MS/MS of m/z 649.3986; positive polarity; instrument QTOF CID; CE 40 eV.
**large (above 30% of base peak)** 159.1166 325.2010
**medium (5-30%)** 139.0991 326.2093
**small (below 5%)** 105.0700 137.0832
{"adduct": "[2M+H]+", "formula": "C19H24N4O", "fragments": "325.2010 C19H25N4O+; 159.1166 C12H15+; 139.0991 C6H11N4+; 105.0700 C8H9+", "smiles": "Cc1cccc(C2(C(=O)N3CCC(c4nnc[nH]4)C3)CCCC2)c1"}
